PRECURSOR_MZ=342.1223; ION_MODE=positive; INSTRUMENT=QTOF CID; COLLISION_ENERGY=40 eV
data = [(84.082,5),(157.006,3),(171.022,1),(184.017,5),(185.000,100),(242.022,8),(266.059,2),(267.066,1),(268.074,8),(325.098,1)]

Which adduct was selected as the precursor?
[M+H]+
Elemental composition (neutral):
C15H20ClN3O4
Which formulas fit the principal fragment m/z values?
268.074 C13H15ClNO3+; 242.022 C10H9ClNO4+; 185.000 C8H6ClO3+; 184.017 C8H7ClNO2+; 84.082 C5H10N+
Deduced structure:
O(C)c1cc(C(=O)N2CCCC2CN)cc(Cl)c1OCC(N)=O
